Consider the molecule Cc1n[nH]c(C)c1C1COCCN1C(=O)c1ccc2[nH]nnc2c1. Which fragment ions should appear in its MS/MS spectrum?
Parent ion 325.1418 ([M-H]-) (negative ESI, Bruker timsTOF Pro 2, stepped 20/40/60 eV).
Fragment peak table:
90.0358 (0.020) C6H4N-
115.0306 (0.038)
117.0336 (0.100)
131.0493 (0.027)
137.0721 (0.043) C7H9N2O-
143.0369 (0.221) C7H3N4-
157.0528 (0.393) C8H5N4-
187.0634 (0.819) C9H7N4O-
325.1431 (1.000) C16H17N6O2-
